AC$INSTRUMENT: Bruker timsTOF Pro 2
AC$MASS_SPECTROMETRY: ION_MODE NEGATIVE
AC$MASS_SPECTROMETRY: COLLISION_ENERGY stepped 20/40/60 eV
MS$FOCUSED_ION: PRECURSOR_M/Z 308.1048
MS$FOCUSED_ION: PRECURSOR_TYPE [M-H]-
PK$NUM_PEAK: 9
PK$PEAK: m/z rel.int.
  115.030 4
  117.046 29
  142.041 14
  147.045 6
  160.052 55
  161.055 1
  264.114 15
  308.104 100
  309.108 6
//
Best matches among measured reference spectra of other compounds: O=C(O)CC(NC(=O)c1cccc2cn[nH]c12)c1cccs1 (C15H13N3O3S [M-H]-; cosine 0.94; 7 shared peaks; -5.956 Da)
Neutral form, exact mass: 309.1113
Formula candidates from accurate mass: C17H15N3O3 (+2.4 ppm), C12H16ClN7O (+5.1 ppm), C8H18F3N3O6 (-8.7 ppm); 39 CHNOPSFCl formulas within 10 ppm
State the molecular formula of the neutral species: C17H15N3O3
Which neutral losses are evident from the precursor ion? CO2 (carbon dioxide) to 264.114
Inferred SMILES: c1(C(=O)O)cccc(CCNC(=O)c2cccc3cn[nH]c23)c1
